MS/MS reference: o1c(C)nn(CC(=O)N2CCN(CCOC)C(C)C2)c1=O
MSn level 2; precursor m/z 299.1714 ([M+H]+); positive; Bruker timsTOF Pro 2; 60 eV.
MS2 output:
68.050 20
69.045 17
70.065 39
82.065 32
83.061 43
84.081 31
95.061 19
97.076 40
98.084 28
102.092 22
109.076 100
111.092 56
112.076 25
113.107 20
125.070 16
137.071 66
Collision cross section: 164.0
